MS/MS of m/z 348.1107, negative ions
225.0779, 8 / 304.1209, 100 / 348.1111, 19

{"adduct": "[M-H]-", "formula": "C18H15N5O3", "fragments": "304.1209 C17H14N5O-; 225.0779 C12H9N4O-", "groups": "carboxylic acid; amide; benzene ring; pyridine", "smiles": "O=C(Nc1cccc(-c2nc(C3CC3)n[nH]2)c1)c1ccnc(C(=O)O)c1", "instrument": "Bruker timsTOF Pro 2", "collision_energy": "20 eV", "ccs": "189.9"}
